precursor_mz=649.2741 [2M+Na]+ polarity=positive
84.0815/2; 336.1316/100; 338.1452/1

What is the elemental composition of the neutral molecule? C17H19N3O3
Structure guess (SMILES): COC(=O)c1cccc(CCNC(=O)c2n[nH]c3c2CCC3)c1
Instrument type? Bruker timsTOF Pro 2
Collision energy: 60 eV
Collision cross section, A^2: 244.7
